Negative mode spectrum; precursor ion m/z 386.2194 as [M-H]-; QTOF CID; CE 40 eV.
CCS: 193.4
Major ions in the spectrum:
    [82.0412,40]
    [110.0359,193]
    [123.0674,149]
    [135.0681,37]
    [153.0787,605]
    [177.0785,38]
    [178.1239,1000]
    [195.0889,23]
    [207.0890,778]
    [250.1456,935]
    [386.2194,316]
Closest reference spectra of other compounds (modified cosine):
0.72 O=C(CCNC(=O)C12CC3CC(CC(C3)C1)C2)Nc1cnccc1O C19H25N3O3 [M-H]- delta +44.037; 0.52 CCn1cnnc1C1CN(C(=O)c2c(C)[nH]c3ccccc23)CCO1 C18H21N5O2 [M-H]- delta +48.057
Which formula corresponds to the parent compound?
C20H29N5O3
Which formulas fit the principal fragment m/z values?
207.0890 C9H11N4O2-, 178.1239 C11H16NO-, 177.0785 C8H9N4O-, 153.0787 C6H9N4O-, 135.0681 C6H7N4-, 123.0674 C5H7N4-, 110.0359 C4H4N3O-, 82.0412 C3H4N3-
Structural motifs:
amide, morpholine
Predicted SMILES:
O=C(CCNC(=O)C12CC3CC(CC(C3)C1)C2)N1CCOCC1c1nc[nH]n1
